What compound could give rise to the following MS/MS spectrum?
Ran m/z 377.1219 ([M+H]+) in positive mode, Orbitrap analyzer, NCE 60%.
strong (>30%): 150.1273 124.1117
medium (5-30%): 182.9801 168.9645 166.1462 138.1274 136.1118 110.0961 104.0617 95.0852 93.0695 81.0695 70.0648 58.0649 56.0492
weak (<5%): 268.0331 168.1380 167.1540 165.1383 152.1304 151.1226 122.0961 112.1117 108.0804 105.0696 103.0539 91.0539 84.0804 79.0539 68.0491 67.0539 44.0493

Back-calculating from [M+H]+, 377.1219 - 1.0073 yields a neutral mass of 376.1146 Da.
Allowing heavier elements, C19H25BrN2O fits at -1.1 ppm (RDBE 8).
Major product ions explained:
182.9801 C8H8Br+, loss of C11H18N2O
166.1462 C10H18N2+, loss of C9H8BrO
150.1273 C10H16N+, loss of C9H10BrNO
136.1118 C9H14N+, loss of C10H12BrNO
124.1117 C8H14N+, loss of C11H12BrNO
104.0617 C8H8+, loss of C11H18BrN2O
56.0492 C3H6N+, loss of C16H20BrNO
The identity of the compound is O=C(CCc1ccccc1Br)N1CC(N2CC3CCCC3C2)C1, formula C19H25BrN2O.
